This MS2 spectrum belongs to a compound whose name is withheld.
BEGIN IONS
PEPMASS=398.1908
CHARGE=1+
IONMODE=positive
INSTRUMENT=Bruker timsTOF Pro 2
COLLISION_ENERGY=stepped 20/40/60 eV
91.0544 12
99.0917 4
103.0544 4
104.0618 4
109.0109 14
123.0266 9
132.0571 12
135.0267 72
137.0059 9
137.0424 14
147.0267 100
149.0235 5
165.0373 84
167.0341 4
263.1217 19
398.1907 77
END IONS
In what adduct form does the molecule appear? [M+H]+. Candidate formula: C22H27N3O2S. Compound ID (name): N-benzyl-2-{4-[2-(ethylsulfanyl)benzoyl]piperazin-1-yl}acetamide. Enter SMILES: CCSc1ccccc1C(=O)N1CCN(CC(=O)NCc2ccccc2)CC1.
